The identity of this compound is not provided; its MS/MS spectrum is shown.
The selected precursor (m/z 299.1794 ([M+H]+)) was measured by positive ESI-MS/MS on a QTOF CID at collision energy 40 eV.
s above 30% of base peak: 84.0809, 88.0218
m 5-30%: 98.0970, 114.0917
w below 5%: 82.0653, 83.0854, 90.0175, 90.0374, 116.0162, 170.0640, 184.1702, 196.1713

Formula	C15H26N2O2S
Smiles	O=C(C1CSCN1)N1CCC(OCC2CCCC2)CC1
